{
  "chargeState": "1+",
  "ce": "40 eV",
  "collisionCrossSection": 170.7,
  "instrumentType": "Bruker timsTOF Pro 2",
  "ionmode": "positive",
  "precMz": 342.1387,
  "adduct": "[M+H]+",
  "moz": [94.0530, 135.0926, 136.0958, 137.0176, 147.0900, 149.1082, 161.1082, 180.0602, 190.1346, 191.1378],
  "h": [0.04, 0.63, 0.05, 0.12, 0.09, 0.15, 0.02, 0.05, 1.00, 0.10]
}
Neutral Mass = 341.1310
Fragments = 190.1346 C11H16N3+, 180.0602 C8H10N3S+, 149.1082 C9H13N2+, 147.0900 C9H11N2+, 137.0176 C6H5N2S+, 135.0926 C8H11N2+, 94.0530 C5H6N2+
Formula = C17H19N5OS
Rdbe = 11
Smiles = CC(c1nc(-c2cccs2)no1)N1CCc2c(ncn2C2CC2)C1
Name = 5-(1-{1-cyclopropyl-1H,4H,5H,6H,7H-imidazo[4,5-c]pyridin-5-yl}ethyl)-3-(thiophen-2-yl)-1,2,4-oxadiazole
